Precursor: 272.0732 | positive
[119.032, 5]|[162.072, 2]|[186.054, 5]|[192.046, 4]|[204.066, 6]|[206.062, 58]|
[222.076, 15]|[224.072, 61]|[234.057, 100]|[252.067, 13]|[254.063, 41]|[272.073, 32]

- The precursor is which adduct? [M+H]+
- Monoisotopic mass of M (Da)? 271.0656
- Elemental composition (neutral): C12H11F2NO4
- Annotate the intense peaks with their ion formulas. 254.063 C12H10F2NO3+; 252.067 C12H11FNO4+; 224.072 C11H11FNO3+; 222.076 C11H12NO4+; 204.066 C11H10NO3+
- What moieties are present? carboxylic acid, amide, phenol, benzene ring
- In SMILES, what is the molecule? c1(C(=O)O)cc(NC(=O)C2(C)CC2(F)F)ccc1O
- Instrument: Bruker timsTOF Pro 2
- Energy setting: 20 eV
- CCS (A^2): 158.6
